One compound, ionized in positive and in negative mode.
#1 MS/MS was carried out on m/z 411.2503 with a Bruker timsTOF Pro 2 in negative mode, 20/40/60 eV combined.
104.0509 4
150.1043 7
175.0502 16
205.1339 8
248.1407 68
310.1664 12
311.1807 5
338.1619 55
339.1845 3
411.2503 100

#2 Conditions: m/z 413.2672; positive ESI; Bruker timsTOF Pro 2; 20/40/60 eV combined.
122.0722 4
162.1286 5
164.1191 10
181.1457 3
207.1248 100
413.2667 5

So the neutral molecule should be 412.2576 from 411.2503 as [M-H]-, 412.2599 from 413.2672 as [M+H]+.
formula: C22H32N6O2
fragments: from the [M+H]+ precursor, 207.1248 C10H15N4O+; 164.1191 C9H14N3+; 162.1286 C11H16N+; 122.0722 C6H8N3+
smiles: CCN(CC)C(=O)C(NC(=O)NCCc1nnc2n1CCCCC2)c1ccccc1
